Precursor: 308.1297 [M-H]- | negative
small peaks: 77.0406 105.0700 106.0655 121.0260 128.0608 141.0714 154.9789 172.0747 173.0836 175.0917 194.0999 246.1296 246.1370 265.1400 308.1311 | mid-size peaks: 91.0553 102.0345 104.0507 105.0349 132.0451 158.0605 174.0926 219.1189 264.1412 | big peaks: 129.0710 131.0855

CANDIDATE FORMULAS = C11H21ClFN5O2 (+0.6 ppm), C19H19NO3 (+1.6 ppm), C9H17F2N7O3 (+2.9 ppm), C7H19F4N7S (+3.6 ppm), C14H25F2NS2 (-8.6 ppm); 31 CHNOPSFCl formulas within 10 ppm
FORMULA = C19H19NO3
FRAGMENTS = 174.0926 C11H12NO-, 131.0855 C10H11-, 129.0710 C10H9-
GROUPS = carboxylic acid; amide; benzene ring
SMILES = Cc1cccc(C2(C(=O)NCc3ccc(C(=O)O)cc3)CC2)c1
INSTRUMENT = Bruker timsTOF Pro 2
COLLISION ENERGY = 40 eV
CCS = 185.0
